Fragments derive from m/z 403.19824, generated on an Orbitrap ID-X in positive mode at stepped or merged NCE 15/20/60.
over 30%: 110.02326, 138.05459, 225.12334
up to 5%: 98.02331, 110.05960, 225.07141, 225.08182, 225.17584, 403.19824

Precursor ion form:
[M+H]+
What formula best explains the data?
C20H26N4O5
SMILES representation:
N1(c2cc(C)on2)CC23C=CC(O2)C(C(=O)NCCCN2CCOCC2)C3C1=O
